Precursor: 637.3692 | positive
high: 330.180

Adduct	[2M+Na]+
Formula	C16H25N3O3
Fragments	330.180 C16H25N3NaO3+
Instrument	Bruker timsTOF Pro 2
Collision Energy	40 eV
Ccs	243.5
